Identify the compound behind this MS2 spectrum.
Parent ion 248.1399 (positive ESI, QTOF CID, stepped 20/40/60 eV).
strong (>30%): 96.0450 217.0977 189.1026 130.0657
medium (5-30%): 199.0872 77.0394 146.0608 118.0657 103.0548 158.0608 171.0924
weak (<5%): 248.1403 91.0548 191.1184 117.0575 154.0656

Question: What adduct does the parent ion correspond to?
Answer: [M+H]+
Question: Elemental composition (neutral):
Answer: C13H17N3O2
Question: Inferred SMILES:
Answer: CNC(=O)c1ccccc1NC1CCN(C)C1=O
